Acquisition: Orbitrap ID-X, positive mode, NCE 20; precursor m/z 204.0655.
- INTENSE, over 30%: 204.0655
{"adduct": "[M+H]+", "formula": "C11H9NO3", "precursor_ion": "C11H10NO3+"}
